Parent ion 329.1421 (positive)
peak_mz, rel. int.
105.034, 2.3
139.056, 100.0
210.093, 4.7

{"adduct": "[M+H]+", "neutral_mass": "328.1336", "formula": "C17H17FN4O2", "precursor_ion": "C17H18FN4O2+", "rdbe": "11", "smiles": "COc1ccc(CN(C)C(=O)Cn2nnc3ccccc32)cc1F", "instrument": "Bruker timsTOF Pro 2", "collision_energy": "40 eV"}
